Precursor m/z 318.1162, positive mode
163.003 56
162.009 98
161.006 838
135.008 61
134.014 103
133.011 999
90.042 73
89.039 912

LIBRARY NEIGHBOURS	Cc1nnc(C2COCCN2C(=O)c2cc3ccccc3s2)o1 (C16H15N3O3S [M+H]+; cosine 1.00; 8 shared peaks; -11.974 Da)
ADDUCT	[M+H]+
FORMULA	C17H19NO3S
FRAGMENTS	161.006 C9H5OS+; 135.008 C7H3O3+; 133.011 C8H5S+
SMILES	CCOC(=O)C1CCCN(C(=O)c2cc3ccccc3s2)C1
INSTRUMENT	Bruker timsTOF Pro 2
COLLISION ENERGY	60 eV
CCS	172.8
